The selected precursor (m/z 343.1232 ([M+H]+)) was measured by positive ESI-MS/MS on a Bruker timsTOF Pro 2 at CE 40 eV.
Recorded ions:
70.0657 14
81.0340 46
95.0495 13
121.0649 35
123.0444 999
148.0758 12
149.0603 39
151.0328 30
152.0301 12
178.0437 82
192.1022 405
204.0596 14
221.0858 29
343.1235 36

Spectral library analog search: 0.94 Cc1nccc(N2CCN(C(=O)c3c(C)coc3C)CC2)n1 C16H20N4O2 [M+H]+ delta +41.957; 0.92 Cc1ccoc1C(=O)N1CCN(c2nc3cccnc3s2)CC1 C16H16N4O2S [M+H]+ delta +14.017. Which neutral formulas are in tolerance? C17H18N4O2S (+2.6 ppm), C9H23ClN8S2 (-4.8 ppm), C11H18ClF3N6O (-6.9 ppm), C21H20ClFO (-8.0 ppm); 79 CHNOPSFCl formulas within 10 ppm. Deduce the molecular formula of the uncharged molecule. C17H18N4O2S. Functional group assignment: amide, piperazine, furan, thiophene, pyrimidine. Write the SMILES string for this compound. Cc1cc(C(=O)N2CCN(c3ncnc4ccsc34)CC2)c(C)o1.
